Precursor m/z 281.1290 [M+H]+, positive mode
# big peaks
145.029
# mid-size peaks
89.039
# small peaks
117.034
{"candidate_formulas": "C17H16N2O2 (+1.9 ppm), C14H17FN2O3 (-2.1 ppm), C10H13FN8O (+7.5 ppm), C13H22ClFO3 (-8.7 ppm), C11H21ClN2O4 (+9.8 ppm); 23 CHNOPSFCl formulas within 10 ppm", "formula": "C17H16N2O2", "fragments": "145.029 C9H5O2+; 117.034 C8H5O+; 89.039 C7H5+", "smiles": "CCN(Cc1ccccn1)C(=O)c1coc2ccccc12", "instrument": "Bruker timsTOF Pro 2", "collision_energy": "40 eV", "ccs": "164.9"}
